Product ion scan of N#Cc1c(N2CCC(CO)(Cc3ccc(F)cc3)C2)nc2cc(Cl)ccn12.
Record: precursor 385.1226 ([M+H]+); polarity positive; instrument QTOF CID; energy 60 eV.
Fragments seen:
83.030/0.13|103.055/0.06|109.045/1.00|111.996/0.13|143.048/0.04|177.009/0.14|178.017/0.19|192.027/0.04|203.016/0.10|204.029/0.04|205.028/0.38|228.033/0.05|229.031/0.05|230.047/0.07|242.043/0.06|243.044/0.14|257.059/0.13|259.075/0.08
